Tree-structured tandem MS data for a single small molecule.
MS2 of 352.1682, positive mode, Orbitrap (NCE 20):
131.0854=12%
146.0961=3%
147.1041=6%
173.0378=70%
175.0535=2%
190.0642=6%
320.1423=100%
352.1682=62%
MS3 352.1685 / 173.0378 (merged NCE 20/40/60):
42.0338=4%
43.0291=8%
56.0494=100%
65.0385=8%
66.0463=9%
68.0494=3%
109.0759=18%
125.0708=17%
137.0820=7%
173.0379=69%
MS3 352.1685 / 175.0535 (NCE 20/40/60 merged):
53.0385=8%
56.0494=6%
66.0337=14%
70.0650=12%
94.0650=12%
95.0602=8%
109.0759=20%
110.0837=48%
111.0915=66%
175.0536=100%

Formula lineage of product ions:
C17H26N3O3S+, minus C11H17NO gives C6H9N2O2S+
C17H26N3O3S+, minus C11H15NO gives C6H11N2O2S+
ADDUCT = [M+H]+
FORMULA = C17H25N3O3S
SMILES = CCC(CNS(=O)(=O)c1c(C)nn(C)c1C)(OC)c1ccccc1
NAME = N-(2-methoxy-2-phenylbutyl)-1,3,5-trimethyl-1H-pyrazole-4-sulfonamide
